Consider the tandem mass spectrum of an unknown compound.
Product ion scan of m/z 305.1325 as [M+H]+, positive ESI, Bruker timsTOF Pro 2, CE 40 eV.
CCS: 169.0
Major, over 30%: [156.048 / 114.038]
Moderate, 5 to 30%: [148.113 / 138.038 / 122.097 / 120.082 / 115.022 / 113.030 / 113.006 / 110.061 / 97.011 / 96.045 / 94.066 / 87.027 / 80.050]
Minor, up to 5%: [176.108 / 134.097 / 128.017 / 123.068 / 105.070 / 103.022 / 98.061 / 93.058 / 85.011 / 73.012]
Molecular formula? C16H20N2O2S. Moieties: amide; thioether; benzene ring. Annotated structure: C(C)N(C(=O)C(C)SCc1cc(C)on1)c1ccccc1.
